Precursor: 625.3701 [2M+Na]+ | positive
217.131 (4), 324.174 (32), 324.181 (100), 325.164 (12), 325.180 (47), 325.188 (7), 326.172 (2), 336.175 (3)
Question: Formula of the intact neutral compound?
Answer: C16H23N5O
Question: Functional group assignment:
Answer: amide; imidazole; pyrazole
Question: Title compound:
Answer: N-[3-(cyclohexylmethyl)-1H-pyrazol-5-yl]-2-(1H-imidazol-1-yl)propanamide
Question: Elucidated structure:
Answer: CC(C(=O)Nc1cc(CC2CCCCC2)n[nH]1)n1ccnc1
Question: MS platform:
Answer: Bruker timsTOF Pro 2
Question: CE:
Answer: 40 eV
Question: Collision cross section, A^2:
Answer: 264.2
